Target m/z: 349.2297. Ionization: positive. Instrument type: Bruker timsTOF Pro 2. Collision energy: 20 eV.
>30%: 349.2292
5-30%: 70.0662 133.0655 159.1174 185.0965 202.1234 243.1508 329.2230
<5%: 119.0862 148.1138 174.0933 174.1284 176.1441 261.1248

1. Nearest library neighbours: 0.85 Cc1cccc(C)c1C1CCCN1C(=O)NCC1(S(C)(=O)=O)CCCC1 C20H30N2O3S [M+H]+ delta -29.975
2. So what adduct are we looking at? [M+H]+
3. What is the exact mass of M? 348.2213
4. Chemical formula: C20H29FN2O2
5. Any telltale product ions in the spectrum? 70.0662 = pyrrolinium (proline/pyrrolidine immonium)
6. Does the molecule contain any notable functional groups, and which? urea; benzene ring; pyrrolidine
7. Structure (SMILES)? C1COCCC1(CF)CNC(=O)N1CCCC1c1c(C)cccc1C
